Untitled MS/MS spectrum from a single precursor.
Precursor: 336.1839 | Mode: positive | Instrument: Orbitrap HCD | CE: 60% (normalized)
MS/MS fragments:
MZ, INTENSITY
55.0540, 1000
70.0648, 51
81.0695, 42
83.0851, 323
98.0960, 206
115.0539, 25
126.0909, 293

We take [M+H]+, so the intact neutral weighs 336.1839 - 1.0073 = 335.1766 Da.
Formula: C18H26ClN3O, +0.5 ppm, RDBE 7 (one of 15 candidates at 5 ppm).
Fragment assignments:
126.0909 C7H12NO+, loss of C11H15ClN2
98.0960 C6H12N+, loss of C12H15ClN2O
83.0851 C6H11+, loss of C12H16ClN3O
81.0695 C6H9+, loss of C12H18ClN3O
70.0648 C4H8N+, loss of C14H19ClN2O
55.0540 C4H7+, loss of C14H20ClN3O
Record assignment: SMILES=Cc1ccc(N2CCN(C(=O)N3CCCCCC3)CC2)cc1Cl; formula=C18H26ClN3O
